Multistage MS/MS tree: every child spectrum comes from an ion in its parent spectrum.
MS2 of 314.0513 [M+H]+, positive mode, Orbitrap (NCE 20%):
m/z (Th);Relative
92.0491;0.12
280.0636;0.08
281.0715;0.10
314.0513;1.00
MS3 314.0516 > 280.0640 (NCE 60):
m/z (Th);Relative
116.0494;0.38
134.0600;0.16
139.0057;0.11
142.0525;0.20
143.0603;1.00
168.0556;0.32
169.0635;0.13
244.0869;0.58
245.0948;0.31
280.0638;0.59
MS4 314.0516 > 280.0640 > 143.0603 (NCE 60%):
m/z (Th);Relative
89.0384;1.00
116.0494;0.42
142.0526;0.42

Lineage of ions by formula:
C16H13ClN3S+ -(H2S)-> C16H11ClN3+
Which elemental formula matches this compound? C16H12ClN3S. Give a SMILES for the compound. Clc1ccc(-c2ccc(SCc3cccnc3)nn2)cc1.
